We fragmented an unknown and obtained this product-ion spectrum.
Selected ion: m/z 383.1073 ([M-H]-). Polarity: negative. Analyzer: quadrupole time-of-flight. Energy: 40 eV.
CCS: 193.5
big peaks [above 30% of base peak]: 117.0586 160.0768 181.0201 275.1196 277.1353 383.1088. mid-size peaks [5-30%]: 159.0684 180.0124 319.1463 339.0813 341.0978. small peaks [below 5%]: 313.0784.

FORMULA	C20H20N2O4S
RDBE	12
NAME	1-acetyl-N-(2,3-dimethyl-1-benzofuran-5-yl)-2,3-dihydro-1H-indole-6-sulfonamide
SMILES	CC(=O)N1CCc2ccc(S(=O)(=O)Nc3ccc4oc(C)c(C)c4c3)cc21
